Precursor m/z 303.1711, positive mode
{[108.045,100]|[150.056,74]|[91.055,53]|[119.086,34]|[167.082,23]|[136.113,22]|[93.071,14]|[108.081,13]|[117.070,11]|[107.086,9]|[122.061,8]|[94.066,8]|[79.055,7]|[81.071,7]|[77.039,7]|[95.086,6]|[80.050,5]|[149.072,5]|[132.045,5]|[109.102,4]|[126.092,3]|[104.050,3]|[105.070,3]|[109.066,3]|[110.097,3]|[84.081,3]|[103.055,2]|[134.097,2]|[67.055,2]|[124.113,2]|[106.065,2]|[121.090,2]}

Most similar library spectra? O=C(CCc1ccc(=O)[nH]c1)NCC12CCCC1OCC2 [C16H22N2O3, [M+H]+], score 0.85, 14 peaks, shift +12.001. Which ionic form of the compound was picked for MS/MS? [M+H]+. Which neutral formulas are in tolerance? C8H24FN6O3P (+2.2 ppm), C17H22N2O3 (+2.6 ppm), C13H26F3O2P (+5.2 ppm), C11H23N6O2P (+6.0 ppm); 21 CHNOPSFCl formulas within 10 ppm. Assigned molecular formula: C17H22N2O3. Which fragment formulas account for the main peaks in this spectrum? 150.056 C8H8NO2+, 108.045 C6H6NO+, 91.055 C7H7+. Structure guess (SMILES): O=C(CCc1ccc(=O)[nH]c1)NCC12CC1COC21CCC1. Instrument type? Bruker timsTOF Pro 2. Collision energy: 40 eV. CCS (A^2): 171.0.
